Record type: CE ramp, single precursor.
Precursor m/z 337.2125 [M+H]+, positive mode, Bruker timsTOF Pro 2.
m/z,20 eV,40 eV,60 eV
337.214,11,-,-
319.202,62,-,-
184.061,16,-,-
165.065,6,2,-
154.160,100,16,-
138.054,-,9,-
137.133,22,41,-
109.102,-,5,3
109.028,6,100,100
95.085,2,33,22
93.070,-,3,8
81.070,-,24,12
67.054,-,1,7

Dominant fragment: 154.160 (C10H20N+) at low energy, 109.028 (C6H5O2+) at high energy.
Top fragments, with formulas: 319.202 C18H27N2O3+; 154.160 C10H20N+; 137.133 C10H17+; 109.028 C6H5O2+; 95.085 C7H11+; 81.070 C6H9+. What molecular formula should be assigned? C18H28N2O4. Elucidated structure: Cc1occc1C(=O)NCC(=O)NC1(CO)CC(C)CC(C)(C)C1.
